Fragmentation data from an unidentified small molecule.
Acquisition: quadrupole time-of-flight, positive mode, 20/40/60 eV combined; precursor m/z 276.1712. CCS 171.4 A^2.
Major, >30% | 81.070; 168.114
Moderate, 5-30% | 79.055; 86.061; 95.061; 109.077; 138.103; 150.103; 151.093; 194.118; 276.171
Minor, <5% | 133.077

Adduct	[M+H]+
Neutral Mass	275.1634
Formula	C15H21N3O2
Groups	amide, pyrazole
Smiles	N(C(=O)C1CC=CCC1)C1CCOC1c1cnn(C)c1
